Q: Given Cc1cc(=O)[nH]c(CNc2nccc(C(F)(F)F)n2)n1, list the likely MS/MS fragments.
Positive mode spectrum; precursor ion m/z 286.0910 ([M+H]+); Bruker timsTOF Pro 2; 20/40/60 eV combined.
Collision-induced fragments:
[84.0450,5%] [102.0154,8%] [111.0557,4%](C5H7N2O+) [129.0262,7%](C5H3F2N2+) [147.0169,5%](C5H2F3N2+) [156.0372,7%](C6H4F2N3+) [176.0434,28%](C6H5F3N3+) [221.0636,3%] [241.0701,3%] [249.0584,17%](C11H7F2N4O+) [269.0647,25%](C11H8F3N4O+) [286.0917,100%](C11H11F3N5O+)
